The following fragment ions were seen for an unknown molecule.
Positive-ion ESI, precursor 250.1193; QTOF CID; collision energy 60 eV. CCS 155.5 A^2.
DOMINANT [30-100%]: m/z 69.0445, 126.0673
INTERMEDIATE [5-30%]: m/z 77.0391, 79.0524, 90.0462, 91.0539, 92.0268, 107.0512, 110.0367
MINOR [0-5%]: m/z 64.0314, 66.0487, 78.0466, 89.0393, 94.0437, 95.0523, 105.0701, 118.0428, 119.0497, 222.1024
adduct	[M+H]+
precursor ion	C12H16N3O3+
fragments	126.0673 C5H8N3O+; 92.0268 C4H2N3+; 77.0391 C6H5+
diagnostic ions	77.0391 = phenyl
formula	C12H15N3O3
rdbe	7
name	1-[2-(3-methoxyphenoxy)ethyl]-4-methyl-4,5-dihydro-1H-1,2,4-triazol-5-one
smiles	O(CCn1ncn(C)c1=O)c1cccc(OC)c1
